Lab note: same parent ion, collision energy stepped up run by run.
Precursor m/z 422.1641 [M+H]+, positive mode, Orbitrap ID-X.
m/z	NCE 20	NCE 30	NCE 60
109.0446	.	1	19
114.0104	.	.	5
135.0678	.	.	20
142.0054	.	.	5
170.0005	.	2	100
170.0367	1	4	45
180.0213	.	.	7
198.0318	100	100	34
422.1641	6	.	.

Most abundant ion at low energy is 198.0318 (C9H9ClNO2+); at high energy it is 170.0005 (C7H5ClNO2+).
{"fragments": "198.0318 C9H9ClNO2+, 170.0367 C8H9ClNO+, 170.0005 C7H5ClNO2+, 109.0446 C7H6F+", "formula": "C21H25ClFN3O3", "smiles": "CCOc1cc(N)c(Cl)cc1C(=O)NCC1CN(Cc2ccc(F)cc2)CCO1", "name": "Mosapride"}
